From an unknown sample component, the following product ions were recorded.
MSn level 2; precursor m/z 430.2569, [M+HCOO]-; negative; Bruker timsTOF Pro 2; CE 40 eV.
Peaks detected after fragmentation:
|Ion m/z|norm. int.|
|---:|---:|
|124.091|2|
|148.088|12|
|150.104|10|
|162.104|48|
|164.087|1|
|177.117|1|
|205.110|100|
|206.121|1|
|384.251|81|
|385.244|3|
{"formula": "C20H31N7O", "smiles": "CCn1nccc1C1CCN(C(=O)NC2CCc3nnc(C(C)C)n3C2)CC1"}
